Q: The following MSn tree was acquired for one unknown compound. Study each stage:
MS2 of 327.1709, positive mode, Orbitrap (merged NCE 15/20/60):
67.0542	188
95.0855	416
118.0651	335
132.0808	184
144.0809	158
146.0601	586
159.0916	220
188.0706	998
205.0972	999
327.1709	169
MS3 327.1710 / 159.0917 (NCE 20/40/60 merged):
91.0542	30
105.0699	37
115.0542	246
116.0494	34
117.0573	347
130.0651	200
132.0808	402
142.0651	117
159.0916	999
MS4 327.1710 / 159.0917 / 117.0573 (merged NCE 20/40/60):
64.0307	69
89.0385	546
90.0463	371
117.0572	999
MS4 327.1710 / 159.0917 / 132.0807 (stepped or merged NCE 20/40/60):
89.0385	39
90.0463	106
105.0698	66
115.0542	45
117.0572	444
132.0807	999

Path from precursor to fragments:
C19H23N2O3+, minus C9H12O3 gives C10H11N2+, minus C2H4N gives C8H7N+
C19H23N2O3+, minus C9H12O3 gives C10H11N2+, minus CHN gives C9H10N+
Question: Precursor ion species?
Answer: [M+H]+
Question: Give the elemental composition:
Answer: C19H22N2O3
Question: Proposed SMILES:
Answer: O=C(CC1=CCCCC1)NC(Cc1c[nH]c2ccccc12)C(=O)O
